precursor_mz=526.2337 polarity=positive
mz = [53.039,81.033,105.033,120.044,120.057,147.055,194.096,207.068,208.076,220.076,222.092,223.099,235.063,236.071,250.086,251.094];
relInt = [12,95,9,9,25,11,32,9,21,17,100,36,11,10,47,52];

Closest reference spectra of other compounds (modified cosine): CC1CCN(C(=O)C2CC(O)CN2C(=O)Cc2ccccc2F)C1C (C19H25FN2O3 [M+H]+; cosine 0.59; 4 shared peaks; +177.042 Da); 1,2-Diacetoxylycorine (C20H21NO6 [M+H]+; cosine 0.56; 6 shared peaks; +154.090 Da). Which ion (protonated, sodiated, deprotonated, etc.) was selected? [M+H]+. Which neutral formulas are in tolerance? C31H31N3O5 (+0.1 ppm), C17H41Cl2N7O5S (-0.5 ppm), C23H39Cl2F2N5S (-1.3 ppm), C20H39ClF3N3O5S (+2.5 ppm); 153 CHNOPSFCl formulas within 5 ppm. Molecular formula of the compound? C31H31N3O5. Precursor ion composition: C31H32N3O5+. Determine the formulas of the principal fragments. 251.094 C16H13NO2+; 250.086 C16H12NO2+; 223.099 C15H13NO+; 222.092 C15H12NO+; 208.076 C14H10NO+; 194.096 C14H12N+; 120.057 C8H8O+; 81.033 C5H5O+. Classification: Diazanaphthalenes / Benzodiazines. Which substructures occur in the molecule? amide; lactam; methoxy; aniline nitrogen; benzene ring; furan. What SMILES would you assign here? COc1ccc(C2Nc3ccccc3C(=O)N2Cc2ccco2)cc1COc1c(C)cc(NC(C)=O)cc1C. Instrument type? Orbitrap ID-X. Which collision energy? 60% (normalized).
